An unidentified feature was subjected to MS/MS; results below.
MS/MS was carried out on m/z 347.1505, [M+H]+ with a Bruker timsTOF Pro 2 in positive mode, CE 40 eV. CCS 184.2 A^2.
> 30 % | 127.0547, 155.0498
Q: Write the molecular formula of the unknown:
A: C20H18N4O2
Q: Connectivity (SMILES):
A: c1(C(=O)N2CCN(C(=O)c3cnccn3)CC2)ccc2ccccc2c1
